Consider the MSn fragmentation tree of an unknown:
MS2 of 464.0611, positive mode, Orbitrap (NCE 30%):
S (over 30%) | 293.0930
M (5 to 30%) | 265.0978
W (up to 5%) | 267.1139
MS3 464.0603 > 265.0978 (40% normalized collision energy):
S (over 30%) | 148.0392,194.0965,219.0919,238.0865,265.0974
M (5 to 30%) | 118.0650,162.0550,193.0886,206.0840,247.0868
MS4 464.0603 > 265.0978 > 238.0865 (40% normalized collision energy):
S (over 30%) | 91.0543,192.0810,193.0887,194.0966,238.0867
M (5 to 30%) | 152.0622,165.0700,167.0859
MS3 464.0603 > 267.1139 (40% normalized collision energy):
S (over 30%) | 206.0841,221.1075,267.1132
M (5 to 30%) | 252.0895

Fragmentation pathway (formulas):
C23H19BrN3O3+ -(C7H6BrNO)-> C16H13N2O2+ -(CHN)-> C15H12NO2+
C23H19BrN3O3+ -(C7H4BrNO)-> C16H15N2O2+
Q: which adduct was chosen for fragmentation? [M+H]+
Best-fit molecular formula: C23H18BrN3O3
Please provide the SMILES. Cc1cc(C=C(C#N)C(=O)Nc2cccc(Br)c2)c(C)n1-c1ccc(C(=O)O)cc1
